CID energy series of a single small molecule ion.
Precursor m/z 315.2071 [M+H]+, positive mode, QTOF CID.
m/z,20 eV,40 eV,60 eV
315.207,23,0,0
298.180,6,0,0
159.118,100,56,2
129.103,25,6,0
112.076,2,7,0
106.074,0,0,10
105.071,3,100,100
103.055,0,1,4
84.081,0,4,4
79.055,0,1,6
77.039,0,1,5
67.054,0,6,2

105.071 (C8H9+) becomes the base peak at high energy, while 159.118 (C12H15+) holds that role at low energy.
What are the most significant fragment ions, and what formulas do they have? 159.118 C12H15+, 129.103 C6H13N2O+, 105.071 C8H9+. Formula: C19H26N2O2. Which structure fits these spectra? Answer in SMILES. Cc1cccc(C2(C(=O)N3CCCC(C(N)=O)C3)CCCC2)c1.
